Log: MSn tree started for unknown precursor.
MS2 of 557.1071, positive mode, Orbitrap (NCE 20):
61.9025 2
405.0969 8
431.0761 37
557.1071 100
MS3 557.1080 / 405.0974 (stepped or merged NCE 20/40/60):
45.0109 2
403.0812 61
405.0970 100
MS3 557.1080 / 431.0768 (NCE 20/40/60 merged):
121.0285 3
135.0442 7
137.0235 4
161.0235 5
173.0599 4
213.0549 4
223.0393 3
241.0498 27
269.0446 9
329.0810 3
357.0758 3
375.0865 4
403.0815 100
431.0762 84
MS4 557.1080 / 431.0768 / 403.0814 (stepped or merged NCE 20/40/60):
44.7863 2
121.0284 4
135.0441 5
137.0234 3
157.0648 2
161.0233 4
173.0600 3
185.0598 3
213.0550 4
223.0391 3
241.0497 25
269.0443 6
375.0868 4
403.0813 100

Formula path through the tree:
C30H21O11+, minus C7H4O4 gives C23H17O7+
C30H21O11+, minus C6H6O3 gives C24H15O8+, minus CO gives C23H15O7+
1. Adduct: [M+H]+
2. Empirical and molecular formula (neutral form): C30H20O11
3. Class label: Flavonoids / Biflavonoids and polyflavonoids
4. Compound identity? 3'-Hydroxy-Volkensiflavon
5. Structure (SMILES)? O=C1c2c(O)cc(O)cc2OC(c2ccc(O)c(O)c2)C1c1c(O)cc(O)c2c(=O)cc(-c3ccc(O)cc3)oc12
6. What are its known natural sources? Garcinia nervosa
